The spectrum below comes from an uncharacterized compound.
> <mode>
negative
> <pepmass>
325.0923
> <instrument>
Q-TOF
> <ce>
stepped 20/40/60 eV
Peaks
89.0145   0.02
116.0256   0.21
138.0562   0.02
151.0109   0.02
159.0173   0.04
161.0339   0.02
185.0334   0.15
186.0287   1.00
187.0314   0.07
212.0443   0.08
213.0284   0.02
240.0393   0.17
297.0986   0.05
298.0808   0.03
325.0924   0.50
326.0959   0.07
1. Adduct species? [M-H]-
2. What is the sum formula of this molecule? C14H13F3N4O2
3. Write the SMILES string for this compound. CC(C)N1C(=O)CC(Nc2nc(C(F)(F)F)ccc2C#N)C1=O
4. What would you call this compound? 2-{[2,5-dioxo-1-(propan-2-yl)pyrrolidin-3-yl]amino}-6-(trifluoromethyl)pyridine-3-carbonitrile
